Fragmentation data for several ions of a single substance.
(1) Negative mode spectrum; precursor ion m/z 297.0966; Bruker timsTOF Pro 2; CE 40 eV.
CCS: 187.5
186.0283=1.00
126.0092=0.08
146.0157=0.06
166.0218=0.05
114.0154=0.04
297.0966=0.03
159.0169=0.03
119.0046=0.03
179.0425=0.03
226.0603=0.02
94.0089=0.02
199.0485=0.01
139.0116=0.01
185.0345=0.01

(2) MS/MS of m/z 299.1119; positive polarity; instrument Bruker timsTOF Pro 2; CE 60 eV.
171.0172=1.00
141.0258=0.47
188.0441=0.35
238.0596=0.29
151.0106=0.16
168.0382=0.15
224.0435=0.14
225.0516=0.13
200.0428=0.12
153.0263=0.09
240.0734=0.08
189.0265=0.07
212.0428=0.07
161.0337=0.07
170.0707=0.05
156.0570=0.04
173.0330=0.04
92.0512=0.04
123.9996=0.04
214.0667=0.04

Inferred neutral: 298.1039 from 297.0966 as [M-H]-; 298.1046 from 299.1119 as [M+H]+
Proposed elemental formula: C13H13F3N4O
Key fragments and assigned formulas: from the [M+H]+ precursor, 238.0596 C11H7F3N3+; 188.0441 C7H5F3N3+; 171.0172 C7H2F3N2+; 151.0106 C7HF2N2+; 141.0258 C6H3F2N2+
Tentative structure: CC1NC(=O)CCC1Nc1ccc(C(F)(F)F)c(C#N)n1
